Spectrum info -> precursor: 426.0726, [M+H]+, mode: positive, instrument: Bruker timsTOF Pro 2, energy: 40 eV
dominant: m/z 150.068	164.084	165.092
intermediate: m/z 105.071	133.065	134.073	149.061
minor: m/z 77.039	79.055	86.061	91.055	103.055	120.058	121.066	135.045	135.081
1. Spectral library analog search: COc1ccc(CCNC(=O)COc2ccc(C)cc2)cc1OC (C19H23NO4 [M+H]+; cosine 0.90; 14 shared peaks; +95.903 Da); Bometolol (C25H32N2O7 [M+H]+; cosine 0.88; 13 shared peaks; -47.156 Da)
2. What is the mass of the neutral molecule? 425.0638
3. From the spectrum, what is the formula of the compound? C19H21BrFNO4
4. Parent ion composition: C19H22BrFNO4+
5. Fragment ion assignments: 135.081 C9H11O+, 134.073 C9H10O+
6. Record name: 2-(2-bromo-4-fluorophenoxy)-N-[2-(3,4-dimethoxyphenyl)ethyl]-N-methylacetamide
7. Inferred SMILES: COc1ccc(CCN(C)C(=O)COc2ccc(F)cc2Br)cc1OC
